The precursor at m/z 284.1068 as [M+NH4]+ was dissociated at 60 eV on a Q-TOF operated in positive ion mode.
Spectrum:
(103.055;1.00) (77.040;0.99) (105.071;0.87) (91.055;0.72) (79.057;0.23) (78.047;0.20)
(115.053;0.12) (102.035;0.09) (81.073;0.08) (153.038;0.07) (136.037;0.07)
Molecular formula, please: C12H14N2O3S
Q: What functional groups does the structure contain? benzene ring
Which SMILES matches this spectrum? Cc1ccc(S(=O)(=O)Cc2nonc2C)cc1C
